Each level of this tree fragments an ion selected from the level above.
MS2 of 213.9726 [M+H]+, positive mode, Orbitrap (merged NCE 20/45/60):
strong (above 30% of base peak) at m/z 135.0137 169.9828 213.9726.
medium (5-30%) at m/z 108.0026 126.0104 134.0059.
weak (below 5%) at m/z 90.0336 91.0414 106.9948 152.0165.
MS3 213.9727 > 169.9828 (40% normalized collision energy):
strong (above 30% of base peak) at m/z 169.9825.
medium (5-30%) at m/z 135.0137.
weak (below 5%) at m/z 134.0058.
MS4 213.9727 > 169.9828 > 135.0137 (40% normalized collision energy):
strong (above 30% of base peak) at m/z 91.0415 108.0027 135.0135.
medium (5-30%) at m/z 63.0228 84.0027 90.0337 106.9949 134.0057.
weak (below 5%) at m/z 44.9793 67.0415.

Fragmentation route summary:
C8H5ClNO2S+ -(CO2)-> C7H5ClNS+ -(Cl)-> C7H5NS+
FORMULA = C8H4ClNO2S
SMILES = O=C(O)c1sc2ncccc2c1Cl
